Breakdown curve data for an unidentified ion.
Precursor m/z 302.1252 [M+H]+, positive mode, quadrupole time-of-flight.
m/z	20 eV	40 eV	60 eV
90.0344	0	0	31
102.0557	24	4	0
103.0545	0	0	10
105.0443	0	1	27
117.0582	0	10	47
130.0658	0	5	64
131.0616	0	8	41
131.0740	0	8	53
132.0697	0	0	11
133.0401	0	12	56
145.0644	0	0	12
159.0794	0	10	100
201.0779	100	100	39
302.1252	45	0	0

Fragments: 201.0779 C10H9N4O+, 133.0401 C7H5N2O+, 105.0443 C6H5N2+, 102.0557 C4H8NO2+, 90.0344 C6H4N+
Formula: C14H15N5O3
Smiles: O=C(O)C1CN(C(=O)NCc2ccnc(-n3cccn3)c2)C1
